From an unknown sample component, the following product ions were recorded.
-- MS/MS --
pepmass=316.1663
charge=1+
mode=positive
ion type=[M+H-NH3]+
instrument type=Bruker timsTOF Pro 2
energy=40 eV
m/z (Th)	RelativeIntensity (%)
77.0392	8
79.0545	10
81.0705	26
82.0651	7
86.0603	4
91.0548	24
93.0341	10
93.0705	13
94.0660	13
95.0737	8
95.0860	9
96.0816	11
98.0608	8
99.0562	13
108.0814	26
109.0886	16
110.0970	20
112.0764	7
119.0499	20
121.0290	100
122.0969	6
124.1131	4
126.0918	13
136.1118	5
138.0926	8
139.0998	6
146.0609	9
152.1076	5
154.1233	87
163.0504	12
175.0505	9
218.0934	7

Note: [M+H-NH3]+ assumed; M = 316.1663 + 16.0193 = 332.1856 Da.
My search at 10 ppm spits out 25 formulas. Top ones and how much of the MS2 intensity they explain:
C10H24N10OS +0.1 ppm, 100%
C17H24N4O3 +2.2 ppm, 100%
C12H25ClN8O +4.8 ppm, 98%
C11H25N8O2P +5.3 ppm, 99%
C10H21FN10O2 +6.8 ppm, 98%
Result: C17H24N4O3 (+2.2 ppm, RDBE 8). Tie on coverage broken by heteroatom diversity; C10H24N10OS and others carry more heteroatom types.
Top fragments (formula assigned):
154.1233 C9H16NO+, loss of C8H6N2O2
126.0918 C7H12NO+, loss of C10H10N2O2
121.0290 C7H5O2+, loss of C10H17N3O
119.0499 C8H7O+, loss of C9H15N3O2
110.0970 C7H12N+, loss of C10H10N2O3
109.0886 C7H11N+, loss of C10H11N2O3
108.0814 C7H10N+, loss of C10H12N2O3
91.0548 C7H7+, loss of C10H15N3O3
81.0705 C6H9+, loss of C11H13N3O3
Structure: Cc1cc(C(=O)N2CCC(N3CCCC3C(N)=O)CC2)cc(O)n1 (C17H24N4O3).
Stereo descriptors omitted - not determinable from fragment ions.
